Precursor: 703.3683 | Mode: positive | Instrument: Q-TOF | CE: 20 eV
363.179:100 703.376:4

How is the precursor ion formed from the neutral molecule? [2M+Na]+
Molecular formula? C19H24N4O2
Annotate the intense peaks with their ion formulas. 363.179 C19H24N4NaO2+
